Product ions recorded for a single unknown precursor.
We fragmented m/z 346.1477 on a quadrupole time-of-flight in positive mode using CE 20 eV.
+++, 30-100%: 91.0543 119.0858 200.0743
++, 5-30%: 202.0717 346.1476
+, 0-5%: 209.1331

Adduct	[M+H]+
Fragments	200.0743 C9H14NO2S+; 119.0858 C9H11+; 91.0543 C7H7+
Formula	C19H23NO3S
Groups	amide, benzene ring
Smiles	CCC(C(=O)NCCS(=O)(=O)Cc1ccccc1)c1ccccc1
